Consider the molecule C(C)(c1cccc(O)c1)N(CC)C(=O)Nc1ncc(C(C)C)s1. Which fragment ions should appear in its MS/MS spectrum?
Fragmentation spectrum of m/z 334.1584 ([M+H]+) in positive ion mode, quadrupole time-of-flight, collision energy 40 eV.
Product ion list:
- +++ (over 30%): 121.0651 [C8H9O+] 143.0643 [C6H11N2S+]
- ++ (5 to 30%): 77.0390 [C6H5+] 91.0547 [C7H7+] 93.0703 [C7H9+] 101.0172 [C3H5N2S+] 103.0547 [C8H7+] 128.0408 [C5H8N2S+] 169.0434 [C7H9N2OS+]
